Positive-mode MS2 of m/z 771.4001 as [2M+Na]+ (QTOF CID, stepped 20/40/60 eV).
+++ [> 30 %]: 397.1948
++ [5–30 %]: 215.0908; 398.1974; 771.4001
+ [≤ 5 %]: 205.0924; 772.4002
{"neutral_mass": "374.2042", "formula": "C16H25F3N6O", "smiles": "CC1CN(C(=O)Nc2ncn(C3CCCCC3)n2)CCN1CC(F)(F)F"}
